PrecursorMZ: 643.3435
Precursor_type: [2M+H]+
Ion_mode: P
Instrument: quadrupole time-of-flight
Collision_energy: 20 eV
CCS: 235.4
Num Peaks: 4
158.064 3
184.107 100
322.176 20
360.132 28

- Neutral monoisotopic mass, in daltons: 321.1689
- What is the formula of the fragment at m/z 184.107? C8H14N3O2+
- Empirical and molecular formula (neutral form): C16H23N3O4
- IHD? 7
- Enter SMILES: COc1ccc(C(C)NC(=O)N2CCC(C(N)=O)C2)c(OC)c1
